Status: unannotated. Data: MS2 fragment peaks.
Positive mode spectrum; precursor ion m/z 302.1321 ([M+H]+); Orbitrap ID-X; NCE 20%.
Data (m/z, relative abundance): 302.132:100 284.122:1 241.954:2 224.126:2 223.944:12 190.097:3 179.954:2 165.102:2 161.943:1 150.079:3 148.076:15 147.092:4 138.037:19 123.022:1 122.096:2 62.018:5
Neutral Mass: 301.1249
Precursor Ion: C16H20N3OS+
Fragments: 148.076 C9H10NO+; 147.092 C9H11N2+; 138.037 C7H8NS+
Formula: C16H19N3OS
Rdbe: 9
Groups: amide, aniline nitrogen, benzene ring, thiophene
Smiles: CCc1ccc(C=NNC(=O)c2cccc(N(C)C)c2)s1
